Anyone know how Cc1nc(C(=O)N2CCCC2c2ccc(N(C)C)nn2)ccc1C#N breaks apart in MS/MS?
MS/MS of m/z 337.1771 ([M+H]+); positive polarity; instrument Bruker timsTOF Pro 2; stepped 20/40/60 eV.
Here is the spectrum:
mass, Relative %, label
79.0546, 3.6, 
91.0550, 4.5, 
93.0581, 3.7, C6H7N+
106.0661, 7.5, 
117.0490, 8.5, 
118.0570, 12.7, 
131.0611, 9.3, C8H7N2+
132.0731, 18.1, 
133.0776, 19.8, C8H9N2+
146.0737, 4.0, C8H8N3+
160.0875, 7.5, C9H10N3+
161.0954, 22.3, 
174.1031, 8.4, C10H12N3+
176.1191, 99.5, C10H14N3+
337.1777, 100.0, C18H21N6O+
CCS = 186.7
